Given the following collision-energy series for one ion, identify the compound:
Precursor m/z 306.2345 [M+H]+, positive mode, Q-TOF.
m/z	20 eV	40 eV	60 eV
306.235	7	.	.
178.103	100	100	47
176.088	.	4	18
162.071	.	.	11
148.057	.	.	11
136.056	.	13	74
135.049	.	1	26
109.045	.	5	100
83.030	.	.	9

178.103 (C11H13FN+) rules the low-energy spectrum, and 109.045 (C7H6F+) rules the high-energy one.
1. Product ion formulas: 178.103 C11H13FN+, 176.088 C11H11FN+, 162.071 C10H9FN+, 148.057 C9H7FN+, 136.056 C8H7FN+, 135.049 C8H6FN+, 109.045 C7H6F+
2. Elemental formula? C18H28FN3
3. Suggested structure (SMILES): CC(N)C1CCN(Cc2c(F)cccc2N2CCCC2)CC1
